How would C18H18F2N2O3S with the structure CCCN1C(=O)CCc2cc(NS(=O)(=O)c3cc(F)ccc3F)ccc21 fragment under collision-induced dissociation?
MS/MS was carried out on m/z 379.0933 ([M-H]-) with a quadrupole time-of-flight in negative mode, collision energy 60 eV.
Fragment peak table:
113.0200 999 C6H3F2-
160.0643 698 C9H8N2O-
93.0134 359
243.0739 306
272.0775 105
159.0565 104 C9H7N2O-
208.0567 63
271.0689 60
129.0159 56
197.0466 56
250.0542 55 C12H12NO3S-
287.0271 55
176.9859 52
159.0514 48
Ion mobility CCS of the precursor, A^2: 187.3
